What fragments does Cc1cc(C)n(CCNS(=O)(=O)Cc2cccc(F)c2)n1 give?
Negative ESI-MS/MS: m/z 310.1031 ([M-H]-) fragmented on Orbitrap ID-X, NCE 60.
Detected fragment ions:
63.962 (100, O2S-), 64.970 (47, HO2S-), 95.061 (26, C5H7N2-), 192.048 (18), 91.980 (16, CH2NO2S-), 158.060 (4), 78.973 (3, HNO2S-)
